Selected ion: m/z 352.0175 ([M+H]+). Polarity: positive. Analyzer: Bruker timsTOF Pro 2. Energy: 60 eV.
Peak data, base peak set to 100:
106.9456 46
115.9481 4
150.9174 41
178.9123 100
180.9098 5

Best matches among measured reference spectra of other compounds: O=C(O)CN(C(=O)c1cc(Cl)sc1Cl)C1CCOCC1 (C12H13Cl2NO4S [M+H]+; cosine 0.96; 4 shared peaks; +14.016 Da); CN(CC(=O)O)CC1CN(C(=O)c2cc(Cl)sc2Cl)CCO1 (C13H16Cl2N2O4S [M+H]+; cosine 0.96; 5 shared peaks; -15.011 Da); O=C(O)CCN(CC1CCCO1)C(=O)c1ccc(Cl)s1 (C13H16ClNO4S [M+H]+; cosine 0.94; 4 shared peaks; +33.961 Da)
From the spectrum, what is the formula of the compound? C13H15Cl2NO4S
Which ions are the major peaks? 178.9123 C5HCl2OS+; 150.9174 C4HCl2S+; 115.9481 C4HClS+
Which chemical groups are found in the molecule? carboxylic acid, amide, thiophene, aryl chloride
Structure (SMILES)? c1(C(=O)N(CCC(=O)O)C2CCOCC2)cc(Cl)sc1Cl
